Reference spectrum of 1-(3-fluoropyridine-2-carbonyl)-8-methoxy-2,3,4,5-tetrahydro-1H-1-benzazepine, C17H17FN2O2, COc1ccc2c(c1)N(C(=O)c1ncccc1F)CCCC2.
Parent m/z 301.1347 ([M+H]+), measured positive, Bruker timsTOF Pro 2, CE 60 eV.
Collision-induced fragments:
medium (5-30%)	77.0391 96.0247 131.0495
large (30-100%)	79.0546 91.0545 103.0545 105.0701 135.0805
